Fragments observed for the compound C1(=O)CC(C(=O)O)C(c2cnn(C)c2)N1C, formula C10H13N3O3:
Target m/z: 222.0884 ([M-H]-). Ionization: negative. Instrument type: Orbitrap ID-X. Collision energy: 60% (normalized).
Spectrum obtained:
81.034 24
90.034 11 C6H4N-
92.050 11 C6H6N-
94.066 75
105.045 25 C6H5N2-
106.053 100 C6H6N2-
